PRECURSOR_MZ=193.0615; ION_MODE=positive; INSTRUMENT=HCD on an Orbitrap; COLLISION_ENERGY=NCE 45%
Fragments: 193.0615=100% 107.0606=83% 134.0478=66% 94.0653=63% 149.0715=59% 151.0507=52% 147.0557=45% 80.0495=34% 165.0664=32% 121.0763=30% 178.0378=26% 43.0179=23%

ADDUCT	[M+H]+
NEUTRAL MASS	192.0535
FORMULA	C9H8N2O3
SMILES	Cn1c(=O)[nH]c2ccc(C(=O)O)cc21
